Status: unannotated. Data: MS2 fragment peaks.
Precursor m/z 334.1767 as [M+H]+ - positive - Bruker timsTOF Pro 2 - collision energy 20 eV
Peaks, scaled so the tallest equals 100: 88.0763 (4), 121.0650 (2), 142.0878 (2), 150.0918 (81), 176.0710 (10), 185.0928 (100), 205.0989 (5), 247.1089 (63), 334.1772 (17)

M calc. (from [M+H]+): 334.1767 - 1.0073 = 333.1694 Da
Candidate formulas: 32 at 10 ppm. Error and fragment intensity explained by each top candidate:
C10H23N9O2S -0.4 ppm, 96%
C17H23N3O4 +1.7 ppm, 97%
C15H25F2N3OS +2.4 ppm, 94%
C11H24N7O3P +4.8 ppm, 95%
C10H20FN9O3 +6.3 ppm, 95%
Parsimony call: C17H23N3O4 (+1.7 ppm, RDBE 8) beats C10H23N9O2S, which covers the fragments equally but needs more heteroatom kinds.
Formulas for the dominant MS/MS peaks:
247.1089 C13H15N2O3+, loss of morpholine (C4H9NO)
205.0989 C11H13N2O2+, loss of C6H11NO2
185.0928 C8H13N2O3+, loss of C9H11NO
176.0710 C10H10NO2+, loss of C7H14N2O2
150.0918 C9H12NO+, loss of C8H12N2O3
88.0763 C4H10NO+, loss of C13H14N2O3
Pieces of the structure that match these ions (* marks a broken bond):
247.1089 *C(=O)CCNC(=O)N1CCc2ccc(O)cc2C1
205.0989 *CNC(=O)N1CCc2ccc(O)cc2C1
185.0928 *C(=O)NCCC(=O)N1CCOCC1
176.0710 *C(=O)N1CCc2ccc(O)cc2C1
Hence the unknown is O=C(CCNC(=O)N1CCc2ccc(O)cc2C1)N1CCOCC1, corresponding to C17H23N3O4.
